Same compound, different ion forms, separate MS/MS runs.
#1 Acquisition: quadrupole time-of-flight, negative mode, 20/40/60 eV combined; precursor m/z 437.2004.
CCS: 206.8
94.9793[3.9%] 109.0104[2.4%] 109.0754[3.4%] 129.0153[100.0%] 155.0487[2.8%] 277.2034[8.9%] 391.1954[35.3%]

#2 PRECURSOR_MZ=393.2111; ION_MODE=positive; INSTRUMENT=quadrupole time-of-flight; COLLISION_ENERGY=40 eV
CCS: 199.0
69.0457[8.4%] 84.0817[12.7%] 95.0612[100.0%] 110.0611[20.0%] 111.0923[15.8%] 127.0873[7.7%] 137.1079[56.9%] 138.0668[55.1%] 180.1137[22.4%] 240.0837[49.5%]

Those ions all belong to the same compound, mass 392.2022 from 437.2004 as [M+HCOO]-; 392.2038 from 393.2111 as [M+H]+.
Which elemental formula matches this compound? C20H26F2N4O2. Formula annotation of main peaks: from the [M+H]+ precursor, 240.0837 C12H12F2NO2+, 127.0873 C6H11N2O+, 111.0923 C6H11N2+, 84.0817 C5H10N+, 69.0457 C3H5N2+. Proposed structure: CC(NC(=O)N1CCC(Oc2ccc(F)cc2F)CC1)c1cnn(C(C)C)c1.
